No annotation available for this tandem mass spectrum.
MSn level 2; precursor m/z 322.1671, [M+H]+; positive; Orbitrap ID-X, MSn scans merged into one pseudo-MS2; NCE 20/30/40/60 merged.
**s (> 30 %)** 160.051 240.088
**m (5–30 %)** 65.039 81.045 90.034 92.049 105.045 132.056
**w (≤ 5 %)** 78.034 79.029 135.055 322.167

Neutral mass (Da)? 321.1590. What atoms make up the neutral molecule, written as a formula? C18H19N5O. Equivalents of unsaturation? 12. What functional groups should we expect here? amide, benzene ring, imidazole, pyrimidine. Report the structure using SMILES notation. O=C(Nc1nc2ccccc2n1C1CCCCC1)c1ccncn1.
